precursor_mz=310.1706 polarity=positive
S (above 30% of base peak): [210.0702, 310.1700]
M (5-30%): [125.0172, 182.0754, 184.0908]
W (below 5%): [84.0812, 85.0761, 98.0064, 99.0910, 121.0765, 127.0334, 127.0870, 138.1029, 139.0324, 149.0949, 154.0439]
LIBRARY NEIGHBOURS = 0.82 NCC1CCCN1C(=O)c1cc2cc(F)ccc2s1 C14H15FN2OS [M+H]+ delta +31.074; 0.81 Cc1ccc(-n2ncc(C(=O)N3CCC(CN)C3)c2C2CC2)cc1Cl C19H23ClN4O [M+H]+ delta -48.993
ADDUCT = [M+H]+
CANDIDATE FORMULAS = C13H28ClN3OS (-2.7 ppm), C14H29ClNO2P (+2.8 ppm), C14H23N5OS (+3.2 ppm), C16H21F2N3O (-6.3 ppm); 21 CHNOPSFCl formulas within 10 ppm
FORMULA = C14H23N5OS
FRAGMENTS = 210.0702 C9H12N3OS+; 184.0908 C8H14N3S+; 182.0754 C8H12N3S+; 127.0870 C6H11N2O+; 125.0172 C5H5N2S+
DIAGNOSTIC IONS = 84.0812 = tetrahydropyridinium (piperidine type)
RDBE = 6
SMILES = C1CN(c2ncc(C(=O)NC3CCCNC3)s2)CCN1C
INSTRUMENT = Bruker timsTOF Pro 2
COLLISION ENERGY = stepped 20/40/60 eV
CCS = 181.0
